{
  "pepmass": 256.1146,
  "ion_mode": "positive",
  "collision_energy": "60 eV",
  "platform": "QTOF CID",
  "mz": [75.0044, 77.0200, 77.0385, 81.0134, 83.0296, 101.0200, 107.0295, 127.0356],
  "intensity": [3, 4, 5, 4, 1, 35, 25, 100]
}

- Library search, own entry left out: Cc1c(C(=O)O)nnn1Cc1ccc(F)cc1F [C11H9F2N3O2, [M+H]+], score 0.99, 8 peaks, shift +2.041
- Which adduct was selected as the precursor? [M+H]+
- exact_mass_neutral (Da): 255.1071
- Possible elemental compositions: C8H21N3O2S2 (-0.8 ppm), C13H15F2NO2 (+0.9 ppm), C16H14FNO (+5.4 ppm); 16 CHNOPSFCl formulas within 10 ppm
- Which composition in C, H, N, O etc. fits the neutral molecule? C13H15F2NO2
- Characteristic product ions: 77.0385 = phenyl
- Rings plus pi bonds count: 6
- SMILES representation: O=C(O)C1CCCN(Cc2cc(F)ccc2F)C1
